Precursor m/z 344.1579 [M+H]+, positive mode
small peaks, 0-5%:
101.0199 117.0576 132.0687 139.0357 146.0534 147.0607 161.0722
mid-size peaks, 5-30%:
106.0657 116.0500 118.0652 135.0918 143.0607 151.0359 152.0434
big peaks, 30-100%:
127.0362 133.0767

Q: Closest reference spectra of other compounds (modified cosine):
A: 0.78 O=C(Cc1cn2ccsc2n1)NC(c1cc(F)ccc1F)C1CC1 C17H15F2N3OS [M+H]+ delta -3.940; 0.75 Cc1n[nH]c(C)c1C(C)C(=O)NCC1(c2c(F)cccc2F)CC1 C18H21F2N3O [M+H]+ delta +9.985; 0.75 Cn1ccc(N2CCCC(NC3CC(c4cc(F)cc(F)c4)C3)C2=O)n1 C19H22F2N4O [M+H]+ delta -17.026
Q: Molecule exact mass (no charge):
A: 343.1496
Q: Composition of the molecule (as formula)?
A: C19H19F2N3O
Q: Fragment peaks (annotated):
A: 152.0434 C9H6F2+; 151.0359 C9H5F2+; 143.0607 C9H7N2+; 135.0918 C8H11N2+; 127.0362 C7H5F2+; 118.0652 C8H8N+; 117.0576 C8H7N+; 116.0500 C8H6N+
Q: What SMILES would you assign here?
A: NC(=O)N1CCc2ccc(NC3CC(c4cc(F)cc(F)c4)C3)cc21
Q: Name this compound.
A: 6-{[3-(3,5-difluorophenyl)cyclobutyl]amino}-2,3-dihydro-1H-indole-1-carboxamide
Q: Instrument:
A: Bruker timsTOF Pro 2
Q: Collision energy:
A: 60 eV
Q: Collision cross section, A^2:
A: 187.8
